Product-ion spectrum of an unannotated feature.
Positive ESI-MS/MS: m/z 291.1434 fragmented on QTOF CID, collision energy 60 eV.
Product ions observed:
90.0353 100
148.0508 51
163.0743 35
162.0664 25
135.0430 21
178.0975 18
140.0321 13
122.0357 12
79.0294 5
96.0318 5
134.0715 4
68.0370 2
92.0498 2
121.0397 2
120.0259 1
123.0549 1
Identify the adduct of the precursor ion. [M+H]+
Formula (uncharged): C12H17F3N4O
Inferred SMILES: CN(CC(F)(F)F)C(=O)Nc1ccc(C(C)(C)C)nn1
